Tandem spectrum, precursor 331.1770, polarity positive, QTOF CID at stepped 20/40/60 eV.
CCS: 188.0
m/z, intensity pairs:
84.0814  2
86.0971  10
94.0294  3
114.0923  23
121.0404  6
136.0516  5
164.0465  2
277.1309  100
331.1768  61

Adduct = [M+H]+
Formula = C17H22N4O3
Smiles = CC1CN(C)CC(c2nc(-c3cc(OC4CCC4)ccn3)no2)O1
